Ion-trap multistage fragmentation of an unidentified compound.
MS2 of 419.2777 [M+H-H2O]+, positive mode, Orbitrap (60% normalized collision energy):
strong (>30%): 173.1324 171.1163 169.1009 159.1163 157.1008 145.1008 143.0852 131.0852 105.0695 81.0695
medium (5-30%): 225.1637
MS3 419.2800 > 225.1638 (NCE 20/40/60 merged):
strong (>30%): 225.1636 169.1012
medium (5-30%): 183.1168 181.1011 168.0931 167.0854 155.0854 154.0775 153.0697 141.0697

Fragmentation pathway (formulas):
C25H39O5+ -(C8H18O5)-> C17H21+
formula	C25H40O6
name	Simvastatin acid
smiles	CCC(C)(C)C(=O)OC1CC(C)C=C2C=CC(C)C(CCC(O)CC(O)CC(=O)O)C21
